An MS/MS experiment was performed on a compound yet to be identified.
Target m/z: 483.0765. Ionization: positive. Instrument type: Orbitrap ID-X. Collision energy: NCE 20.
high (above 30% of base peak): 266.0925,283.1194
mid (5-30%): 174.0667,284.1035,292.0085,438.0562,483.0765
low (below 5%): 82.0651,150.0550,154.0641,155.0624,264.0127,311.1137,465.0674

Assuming [M+H]+, what neutral mass results? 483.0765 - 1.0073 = 482.0692 Da.
Elemental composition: C21H19BrN6O3, -2.0 ppm, RDBE 15.
Explained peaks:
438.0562 C20H17BrN5O2+, loss of formamide (or NH3 + CO) (CH3NO)
292.0085 C12H11BrN3O+, loss of C9H9N3O2
283.1194 C15H15N4O2+, loss of C6H5BrN2O
266.0925 C15H12N3O2+, loss of C6H8BrN3O
174.0667 C9H8N3O+, loss of C12H12BrN3O2
Fragmentation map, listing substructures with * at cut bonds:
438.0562 *c1nn(CC(=O)N2C(C(=O)Nc3cccc(Br)n3)CC3CC32)c2ccccc12
283.1194 *C1CC2CC2N1C(=O)Cn1nc(C(N)=O)c2ccccc21
174.0667 *Cn1nc(C(N)=O)c2ccccc21
The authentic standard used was Complement factor D-IN-1, C21H19BrN6O3, SMILES NC(=O)c1nn(CC(=O)N2C(C(=O)Nc3cccc(Br)n3)CC3CC32)c2ccccc12.
Compound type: Amino acids, peptides, and analogues
